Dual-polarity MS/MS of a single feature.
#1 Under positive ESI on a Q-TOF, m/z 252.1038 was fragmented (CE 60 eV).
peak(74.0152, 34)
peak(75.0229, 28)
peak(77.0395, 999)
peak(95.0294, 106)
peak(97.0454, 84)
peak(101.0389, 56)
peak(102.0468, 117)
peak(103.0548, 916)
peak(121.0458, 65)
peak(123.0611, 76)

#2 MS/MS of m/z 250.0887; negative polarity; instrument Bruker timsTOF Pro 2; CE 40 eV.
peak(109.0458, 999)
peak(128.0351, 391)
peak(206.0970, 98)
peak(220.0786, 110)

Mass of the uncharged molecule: 251.0965 from 252.1038 as [M+H]+, 251.0960 from 250.0887 as [M-H]-.
{"formula": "C13H14FNO3", "fragments": "from the [M-H]- precursor, 220.0786 C12H11FNO2-, 206.0970 C12H13FNO-, 128.0351 C5H6NO3-, 109.0458 C7H6F-", "smiles": "O=C(O)C1CC(=O)N(CCc2ccc(F)cc2)C1"}
